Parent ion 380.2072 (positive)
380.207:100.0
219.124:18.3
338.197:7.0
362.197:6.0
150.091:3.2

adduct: [M+H]+
neutral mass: 379.2008
candidate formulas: C13H29N7O4S (-0.7 ppm), C20H29NO6 (+1.1 ppm), C21H25N5O2 (-2.4 ppm), C13H27ClFN9O (-3.1 ppm); 24 CHNOPSFCl formulas within 5 ppm
formula: C21H25N5O2
smiles: CC(=O)c1ccc(N2CCN(C(=O)c3cc(N4CCCC4)ncn3)CC2)cc1
instrument: Orbitrap ID-X
collision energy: 20% (normalized)
